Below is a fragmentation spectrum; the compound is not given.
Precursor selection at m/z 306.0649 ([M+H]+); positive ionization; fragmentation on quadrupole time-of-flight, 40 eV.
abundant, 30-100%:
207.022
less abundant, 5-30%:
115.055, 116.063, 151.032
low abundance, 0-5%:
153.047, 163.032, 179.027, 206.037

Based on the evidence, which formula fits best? C14H12ClN3O3. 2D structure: Cc1cc2oc(C(=O)Nc3nonc3C)c(C)c2cc1Cl. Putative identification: 5-chloro-3,6-dimethyl-N-(4-methyl-1,2,5-oxadiazol-3-yl)-1-benzofuran-2-carboxamide.
